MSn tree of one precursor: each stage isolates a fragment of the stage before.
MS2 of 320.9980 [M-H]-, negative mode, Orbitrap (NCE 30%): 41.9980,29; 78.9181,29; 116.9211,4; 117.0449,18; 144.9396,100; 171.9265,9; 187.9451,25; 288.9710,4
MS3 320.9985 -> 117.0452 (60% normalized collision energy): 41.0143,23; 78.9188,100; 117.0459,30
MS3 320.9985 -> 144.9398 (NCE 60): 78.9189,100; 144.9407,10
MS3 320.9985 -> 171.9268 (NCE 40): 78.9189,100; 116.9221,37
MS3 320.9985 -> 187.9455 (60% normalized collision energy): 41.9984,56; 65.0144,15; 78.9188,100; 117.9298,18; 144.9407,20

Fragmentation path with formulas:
C12H10BrN4O2- -(C5H5BrN2O2)-> C7H5N2-
C12H10BrN4O2- -(C9H8N2O2)-> C3H2BrN2-
C12H10BrN4O2- -(C8H9N2O)-> C4HBrN2O-
C12H10BrN4O2- -(C8H7NO)-> C4H3BrN3O-
FORMULA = C12H11BrN4O2
SMILES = COc1ccccc1C=NNC(=O)c1[nH]ncc1Br
